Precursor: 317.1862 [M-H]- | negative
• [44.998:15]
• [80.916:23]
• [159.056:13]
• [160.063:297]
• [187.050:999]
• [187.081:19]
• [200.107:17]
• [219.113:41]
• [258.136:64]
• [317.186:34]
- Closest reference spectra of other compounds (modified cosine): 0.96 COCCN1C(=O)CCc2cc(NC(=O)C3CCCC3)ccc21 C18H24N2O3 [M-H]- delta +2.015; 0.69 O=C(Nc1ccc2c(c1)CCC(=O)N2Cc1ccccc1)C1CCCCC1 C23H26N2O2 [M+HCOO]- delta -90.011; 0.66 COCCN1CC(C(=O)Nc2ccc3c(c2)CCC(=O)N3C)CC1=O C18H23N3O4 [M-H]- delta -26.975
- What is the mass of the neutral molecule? 318.1943
- Formulas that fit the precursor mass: C12H27N6O2P (+0.5 ppm), C16H28F2N2S (-2.0 ppm), C11H23FN8O2 (+2.1 ppm), C18H26N2O3 (-2.7 ppm), C11H26N8OS (-4.9 ppm); 10 CHNOPSFCl formulas within 5 ppm
- Which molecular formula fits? C18H26N2O3
- What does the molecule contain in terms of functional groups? amide, lactam, methoxy, benzene ring
- Name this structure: N-[1-(2-METHOXYETHYL)-2-OXO-1,2,3,4-TETRAHYDROQUINOLIN-6-YL]-3,3-DIMETHYLBUTANAMIDE
- Output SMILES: COCCN1C(=O)CCc2cc(NC(=O)CC(C)(C)C)ccc21
- Instrument: Orbitrap ID-X
- Collision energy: 60% (normalized)
